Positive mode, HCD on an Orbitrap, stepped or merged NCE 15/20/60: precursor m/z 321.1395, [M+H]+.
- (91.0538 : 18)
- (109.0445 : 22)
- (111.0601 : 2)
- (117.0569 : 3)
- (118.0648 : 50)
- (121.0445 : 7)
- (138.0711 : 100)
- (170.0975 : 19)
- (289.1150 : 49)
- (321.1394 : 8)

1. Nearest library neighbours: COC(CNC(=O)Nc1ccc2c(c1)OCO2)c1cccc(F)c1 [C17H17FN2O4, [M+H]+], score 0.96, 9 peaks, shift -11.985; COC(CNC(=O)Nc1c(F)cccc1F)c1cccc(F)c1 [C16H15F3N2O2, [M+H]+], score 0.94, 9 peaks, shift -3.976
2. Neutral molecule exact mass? 320.1336
3. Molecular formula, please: C17H18F2N2O2
4. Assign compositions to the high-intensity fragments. 289.1150 C16H15F2N2O+, 138.0711 C8H9FN+, 118.0648 C8H8N+
5. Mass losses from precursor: CH4O (methanol) to 289.1150
6. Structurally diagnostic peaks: 109.0445 = fluorobenzyl; 91.0538 = benzyl/tropylium
7. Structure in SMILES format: c1ccc(F)cc1C(CNC(=O)NCc1ccc(F)cc1)OC
